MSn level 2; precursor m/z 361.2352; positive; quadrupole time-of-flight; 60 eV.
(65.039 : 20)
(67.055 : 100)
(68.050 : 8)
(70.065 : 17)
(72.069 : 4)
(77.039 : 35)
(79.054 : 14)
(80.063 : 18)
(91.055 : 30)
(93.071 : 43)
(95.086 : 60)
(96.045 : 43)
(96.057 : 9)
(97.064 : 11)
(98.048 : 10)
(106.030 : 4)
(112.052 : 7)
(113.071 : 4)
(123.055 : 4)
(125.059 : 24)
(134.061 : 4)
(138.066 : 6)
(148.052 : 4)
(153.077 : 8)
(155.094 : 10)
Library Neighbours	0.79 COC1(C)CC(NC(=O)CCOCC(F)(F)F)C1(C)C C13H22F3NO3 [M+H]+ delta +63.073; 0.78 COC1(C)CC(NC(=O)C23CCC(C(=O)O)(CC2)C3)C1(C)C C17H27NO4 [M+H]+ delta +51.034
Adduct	[M+H]+
Formula	C18H28N6O2
Diagnostic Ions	70.065 = pyrrolinium (proline/pyrrolidine immonium)
Groups	tertiary amine; urea; pyrrolidine; pyrimidine
Smiles	C(c1cc(=O)[nH]c(N)n1)N(C)C1CCN(C(=O)NC(C2CC2)C2CC2)C1
